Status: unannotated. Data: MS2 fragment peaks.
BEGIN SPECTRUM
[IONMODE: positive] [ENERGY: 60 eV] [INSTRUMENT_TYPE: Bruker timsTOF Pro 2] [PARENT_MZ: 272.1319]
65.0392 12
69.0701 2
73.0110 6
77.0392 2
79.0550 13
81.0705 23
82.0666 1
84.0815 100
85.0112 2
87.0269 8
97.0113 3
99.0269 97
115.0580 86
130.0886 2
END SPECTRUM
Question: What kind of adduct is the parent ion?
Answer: [M+H]+
Question: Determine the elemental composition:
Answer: C13H21NO3S
Question: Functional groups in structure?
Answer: carboxylic acid, amide, thioether, piperidine
Question: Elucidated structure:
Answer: O=C(O)C1CCCCN1C(=O)CC1CCSCC1
